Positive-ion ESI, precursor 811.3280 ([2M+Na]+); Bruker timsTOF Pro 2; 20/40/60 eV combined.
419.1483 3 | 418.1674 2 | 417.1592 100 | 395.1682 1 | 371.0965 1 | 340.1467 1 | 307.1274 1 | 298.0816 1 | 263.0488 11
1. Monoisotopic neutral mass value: 394.1675
2. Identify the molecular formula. C18H26N4O4S
3. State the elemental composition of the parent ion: C36H52N8NaO8S2+
